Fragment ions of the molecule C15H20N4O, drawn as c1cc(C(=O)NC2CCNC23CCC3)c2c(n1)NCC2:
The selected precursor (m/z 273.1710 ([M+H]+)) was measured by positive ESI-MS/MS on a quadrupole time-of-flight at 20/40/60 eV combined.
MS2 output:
productMz = [82.0652, 92.0499, 110.0969, 119.0609, 147.0559, 164.0825, 244.1450, 273.1718]
i = [11, 18, 29, 56, 41, 11, 13, 100]
Ion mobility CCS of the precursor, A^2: 168.1
